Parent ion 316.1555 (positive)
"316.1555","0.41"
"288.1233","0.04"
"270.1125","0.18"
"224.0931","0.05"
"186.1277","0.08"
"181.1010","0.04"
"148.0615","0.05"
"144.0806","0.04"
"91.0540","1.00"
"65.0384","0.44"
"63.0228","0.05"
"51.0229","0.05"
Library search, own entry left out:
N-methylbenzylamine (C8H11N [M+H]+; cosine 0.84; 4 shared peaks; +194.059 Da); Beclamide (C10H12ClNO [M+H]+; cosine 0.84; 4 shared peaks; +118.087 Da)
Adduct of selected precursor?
[M+H]+
So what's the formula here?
C19H17N5
Composition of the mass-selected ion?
C19H18N5+
Main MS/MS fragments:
224.0931 C12H10N5+, 181.1010 C14H13+, 148.0615 C6H6N5+, 91.0540 C7H7+
Structure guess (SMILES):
N#Cc1cnc(N(Cc2ccccc2)Cc2ccccc2)nc1N
Instrument:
Orbitrap ID-X, MSn scans merged into one pseudo-MS2
Energy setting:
stepped or merged NCE 20/30/40/60
